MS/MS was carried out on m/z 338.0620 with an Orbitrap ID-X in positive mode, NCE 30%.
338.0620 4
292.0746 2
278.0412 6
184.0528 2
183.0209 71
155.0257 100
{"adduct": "[M+H]+", "neutral_mass": "337.0539", "candidate_formulas": "C16H16ClNO3S (+2.3 ppm), C12H15ClF2N3O2P (-3.3 ppm), C16H10F3NO4 (-4.4 ppm); 49 CHNOPSFCl formulas within 5 ppm", "formula": "C16H16ClNO3S", "precursor_ion": "C16H17ClNO3S+", "fragments": "278.0412 C14H13ClNOS+, 183.0209 C9H8ClO2+, 155.0257 C8H8ClO+", "rdbe": "9", "name": "clopidogrel thiolactone", "smiles": "COC(=O)C(c1ccccc1Cl)N1CCC2SC(=O)C=C2C1"}
